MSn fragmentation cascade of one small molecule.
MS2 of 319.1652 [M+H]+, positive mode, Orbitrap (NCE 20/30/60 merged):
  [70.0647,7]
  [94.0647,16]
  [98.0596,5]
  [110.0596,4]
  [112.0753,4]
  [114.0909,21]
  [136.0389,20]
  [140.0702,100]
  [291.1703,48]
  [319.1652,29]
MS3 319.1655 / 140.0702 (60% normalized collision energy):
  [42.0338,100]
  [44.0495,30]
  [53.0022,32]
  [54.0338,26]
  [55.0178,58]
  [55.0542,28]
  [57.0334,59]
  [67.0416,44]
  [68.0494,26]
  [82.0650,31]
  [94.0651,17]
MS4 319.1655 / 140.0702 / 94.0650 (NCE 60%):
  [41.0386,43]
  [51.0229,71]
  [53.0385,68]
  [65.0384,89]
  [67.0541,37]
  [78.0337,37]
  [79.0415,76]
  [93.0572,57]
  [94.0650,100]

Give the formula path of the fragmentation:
C17H23N2O4+, minus C10H13NO2 gives C7H10NO2+, minus CH2O2 gives C6H8N+
Question: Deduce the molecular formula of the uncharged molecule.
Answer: C17H22N2O4
Question: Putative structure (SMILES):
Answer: C1(=O)C(N2CCOCC2)CC(=O)N1c1ccccc1OCCC
